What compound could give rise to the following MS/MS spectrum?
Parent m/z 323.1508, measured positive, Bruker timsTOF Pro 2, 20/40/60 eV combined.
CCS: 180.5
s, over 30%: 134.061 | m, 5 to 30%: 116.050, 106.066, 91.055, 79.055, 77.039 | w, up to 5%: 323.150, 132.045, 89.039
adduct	[M+H]+
neutral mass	322.1430
precursor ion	C18H19N4O2+
fragments	134.061 C8H8NO+, 116.050 C8H6N+, 106.066 C7H8N+, 91.055 C7H7+, 79.055 C6H7+, 77.039 C6H5+
diagnostic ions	77.039 = phenyl
formula	C18H18N4O2
rdbe	12
groups	amide, aniline nitrogen, nitrile, benzene ring, pyridine, pyrrolidine
smiles	CNc1ccccc1C(=O)N1CCC(Oc2ccc(C#N)cn2)C1
name	6-({1-[2-(methylamino)benzoyl]pyrrolidin-3-yl}oxy)pyridine-3-carbonitrile
